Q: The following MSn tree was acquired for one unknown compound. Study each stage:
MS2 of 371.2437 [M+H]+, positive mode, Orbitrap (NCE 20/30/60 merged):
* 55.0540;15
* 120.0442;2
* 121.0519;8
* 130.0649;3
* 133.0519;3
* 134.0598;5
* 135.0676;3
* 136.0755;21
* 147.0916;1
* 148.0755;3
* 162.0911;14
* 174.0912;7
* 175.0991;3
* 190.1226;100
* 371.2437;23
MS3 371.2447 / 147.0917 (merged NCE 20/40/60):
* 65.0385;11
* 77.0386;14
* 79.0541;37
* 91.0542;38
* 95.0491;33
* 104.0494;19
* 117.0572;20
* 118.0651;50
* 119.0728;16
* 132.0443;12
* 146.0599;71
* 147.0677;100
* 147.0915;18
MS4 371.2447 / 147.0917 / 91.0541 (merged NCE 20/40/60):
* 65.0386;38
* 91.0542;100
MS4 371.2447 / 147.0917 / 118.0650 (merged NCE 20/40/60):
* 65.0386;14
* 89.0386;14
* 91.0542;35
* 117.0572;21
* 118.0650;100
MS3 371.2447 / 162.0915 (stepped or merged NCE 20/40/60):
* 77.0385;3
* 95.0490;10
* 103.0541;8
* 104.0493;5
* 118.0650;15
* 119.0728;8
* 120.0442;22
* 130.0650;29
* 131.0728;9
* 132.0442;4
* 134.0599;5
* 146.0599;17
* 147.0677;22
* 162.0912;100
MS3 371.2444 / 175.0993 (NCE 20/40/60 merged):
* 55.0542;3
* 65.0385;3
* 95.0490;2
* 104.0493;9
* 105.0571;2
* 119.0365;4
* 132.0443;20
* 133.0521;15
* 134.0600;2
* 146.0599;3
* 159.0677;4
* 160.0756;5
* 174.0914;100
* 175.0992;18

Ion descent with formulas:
C21H31N4O2+, minus C12H20N2O2 gives C9H11N2+, minus C2H4N2 gives C7H7+
C21H31N4O2+, minus C12H20N2O2 gives C9H11N2+, minus CH3N gives C8H8N+
C21H31N4O2+, minus C11H19N3O gives C10H12NO+
C21H31N4O2+, minus C10H18N3O gives C11H13NO+
formula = C21H30N4O2
smiles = COc1ccccc1N1CCC(NC2CC(Cn3cccn3)CC2O)CC1
name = rac-(1R,2R)-2-{[1-(2-methoxyphenyl)piperidin-4-yl]amino}-4-[(1H-pyrazol-1-yl)methyl]cyclopentan-1-ol
